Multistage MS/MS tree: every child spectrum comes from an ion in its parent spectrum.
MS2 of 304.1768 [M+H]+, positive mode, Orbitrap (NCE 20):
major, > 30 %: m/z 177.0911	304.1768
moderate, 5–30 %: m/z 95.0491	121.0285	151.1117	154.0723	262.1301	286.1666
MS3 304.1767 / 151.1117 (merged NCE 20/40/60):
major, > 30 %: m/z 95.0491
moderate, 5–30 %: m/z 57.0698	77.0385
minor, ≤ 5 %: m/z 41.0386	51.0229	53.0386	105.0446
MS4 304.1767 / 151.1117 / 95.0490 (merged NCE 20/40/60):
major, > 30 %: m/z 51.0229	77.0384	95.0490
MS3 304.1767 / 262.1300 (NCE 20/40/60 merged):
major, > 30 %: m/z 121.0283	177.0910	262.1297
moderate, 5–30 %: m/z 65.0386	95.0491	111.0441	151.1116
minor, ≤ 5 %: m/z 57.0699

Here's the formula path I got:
C15H22N5O2+, minus C5H7N5O gives C10H15O+, minus C4H8 gives C6H7O+
C15H22N5O2+, minus C3H6 gives C12H16N5O2+
FORMULA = C15H21N5O2
SMILES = CCCCOc1ccc(C(=O)Nc2nnn(CCC)n2)cc1
NAME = 4-butoxy-N-(2-propyl-2H-tetrazol-5-yl)benzamide
